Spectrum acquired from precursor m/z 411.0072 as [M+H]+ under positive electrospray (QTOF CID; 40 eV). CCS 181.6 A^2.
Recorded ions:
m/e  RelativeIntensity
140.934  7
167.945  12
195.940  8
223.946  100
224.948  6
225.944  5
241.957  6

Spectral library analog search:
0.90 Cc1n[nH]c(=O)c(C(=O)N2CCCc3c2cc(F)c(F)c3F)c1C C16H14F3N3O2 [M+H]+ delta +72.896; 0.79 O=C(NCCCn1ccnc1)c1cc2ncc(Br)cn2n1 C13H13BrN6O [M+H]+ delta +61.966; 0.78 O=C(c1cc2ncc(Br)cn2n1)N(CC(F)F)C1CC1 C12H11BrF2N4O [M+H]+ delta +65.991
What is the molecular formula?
C16H10BrF3N4O
The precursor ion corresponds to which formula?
C16H11BrF3N4O+
Functional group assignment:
amide; benzene ring; trifluoromethyl; aryl bromide
Tentative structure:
O=C(c1cc(Br)cc2nn[nH]c12)N1CCc2c1cccc2C(F)(F)F
Annotated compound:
5-bromo-7-[4-(trifluoromethyl)-2,3-dihydro-1H-indole-1-carbonyl]-1H-1,2,3-benzotriazole
